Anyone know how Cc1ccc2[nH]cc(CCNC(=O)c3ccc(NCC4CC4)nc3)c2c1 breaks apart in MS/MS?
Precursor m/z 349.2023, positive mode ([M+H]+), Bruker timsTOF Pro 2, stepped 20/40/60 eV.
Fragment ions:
INTENSE (>30%): m/z 121.040 175.087 349.203
MODERATE (5-30%): m/z 93.045 133.040 143.073 148.100 158.097 170.097 204.114
FAINT (<5%): m/z 106.052 150.067 157.089 162.067 295.155
